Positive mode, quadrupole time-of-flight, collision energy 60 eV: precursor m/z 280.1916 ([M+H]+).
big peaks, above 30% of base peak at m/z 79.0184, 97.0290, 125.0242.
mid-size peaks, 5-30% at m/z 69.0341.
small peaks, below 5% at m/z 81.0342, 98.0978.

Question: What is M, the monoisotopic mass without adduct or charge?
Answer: 279.1834
Question: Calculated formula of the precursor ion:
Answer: C16H26NO3+
Question: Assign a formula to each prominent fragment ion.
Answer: 125.0242 C6H5O3+, 97.0290 C5H5O2+, 79.0184 C5H3O+
Question: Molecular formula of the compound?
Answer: C16H25NO3
Question: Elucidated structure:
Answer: CC(C)CC1CCCCCN1Cc1ccc(C(=O)O)o1
